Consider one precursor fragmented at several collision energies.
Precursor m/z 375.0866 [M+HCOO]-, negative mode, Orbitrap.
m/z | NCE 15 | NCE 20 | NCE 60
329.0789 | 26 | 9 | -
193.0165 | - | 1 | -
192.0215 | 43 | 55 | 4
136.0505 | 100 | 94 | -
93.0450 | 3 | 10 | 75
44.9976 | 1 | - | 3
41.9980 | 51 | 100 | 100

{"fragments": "192.0215 C10H7ClNO-, 41.9980 CNO-", "formula": "C16H15ClN4O2", "smiles": "O=C(Nc1cccnc1)NC1CC(=O)N(c2ccc(Cl)cc2)C1"}
